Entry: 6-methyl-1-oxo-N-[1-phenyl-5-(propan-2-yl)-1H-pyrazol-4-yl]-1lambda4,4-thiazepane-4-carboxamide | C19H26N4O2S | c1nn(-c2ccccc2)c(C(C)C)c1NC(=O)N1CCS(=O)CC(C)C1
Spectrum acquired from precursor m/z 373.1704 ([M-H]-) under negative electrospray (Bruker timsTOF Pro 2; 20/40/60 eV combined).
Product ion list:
269.140, 100% [C15H17N4O-]
200.119, 31% [C12H14N3-]
73.012, 17% [C3H5S-]
373.169, 15% [C19H25N4O2S-]
130.054, 10%
128.054, 8% [C6H10NS-]
146.065, 8% [C6H12NOS-]
173.108, 6% [C11H13N2-]
226.098, 2% [C13H12N3O-]
